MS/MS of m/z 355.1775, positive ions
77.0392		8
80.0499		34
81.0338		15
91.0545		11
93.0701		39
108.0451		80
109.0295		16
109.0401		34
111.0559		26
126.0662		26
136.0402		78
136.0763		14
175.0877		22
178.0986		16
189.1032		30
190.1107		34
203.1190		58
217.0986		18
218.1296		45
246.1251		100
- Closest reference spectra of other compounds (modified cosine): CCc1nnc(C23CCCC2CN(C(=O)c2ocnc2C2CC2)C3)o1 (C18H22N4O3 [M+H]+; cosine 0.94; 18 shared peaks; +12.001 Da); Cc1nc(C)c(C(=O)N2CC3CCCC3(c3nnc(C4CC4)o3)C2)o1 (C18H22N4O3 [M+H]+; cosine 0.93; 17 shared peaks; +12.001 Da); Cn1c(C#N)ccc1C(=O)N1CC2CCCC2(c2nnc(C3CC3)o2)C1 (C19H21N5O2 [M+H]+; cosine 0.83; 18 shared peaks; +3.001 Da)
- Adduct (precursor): [M+H]+
- Which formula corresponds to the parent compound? C19H22N4O3
- Assign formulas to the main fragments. 246.1251 C13H16N3O2+, 136.0402 C7H6NO2+, 108.0451 C6H6NO+
- Which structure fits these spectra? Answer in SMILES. O=C(c1ocnc1C1CC1)N1CC2CCCC2(c2nnc(C3CC3)o2)C1
- Instrument: Bruker timsTOF Pro 2
- CE: 40 eV
- Collision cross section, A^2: 258.1
